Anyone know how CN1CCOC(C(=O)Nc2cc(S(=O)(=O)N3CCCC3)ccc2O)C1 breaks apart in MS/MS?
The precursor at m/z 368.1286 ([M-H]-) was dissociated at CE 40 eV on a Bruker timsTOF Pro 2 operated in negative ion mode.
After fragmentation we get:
107.0381 (112, C6H5NO-), 123.0331 (131), 170.9996 (267, C6H5NO3S-), 234.1011 (999), 241.0654 (694, C10H13N2O3S-), 250.0965 (71), 368.1288 (131, C16H22N3O5S-)
